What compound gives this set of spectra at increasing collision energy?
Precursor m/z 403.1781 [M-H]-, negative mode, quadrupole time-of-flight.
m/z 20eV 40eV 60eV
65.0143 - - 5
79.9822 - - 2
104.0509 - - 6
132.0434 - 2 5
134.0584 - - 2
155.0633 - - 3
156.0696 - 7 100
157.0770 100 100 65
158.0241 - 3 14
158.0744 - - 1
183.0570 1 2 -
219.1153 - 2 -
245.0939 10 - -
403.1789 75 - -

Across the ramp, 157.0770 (C10H9N2-) is the base peak at the low end and 156.0696 (C10H8N2-) at the high end.
Q: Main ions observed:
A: 245.0939 C13H13N2O3-, 158.0241 C9H4NO2-, 157.0770 C10H9N2-, 156.0696 C10H8N2-
Q: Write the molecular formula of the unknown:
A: C23H24N4O3
Q: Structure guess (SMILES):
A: O=C(Cc1ccc(-n2cccn2)cc1)Nc1ccc(CC(=O)N2CCOCC2)cc1
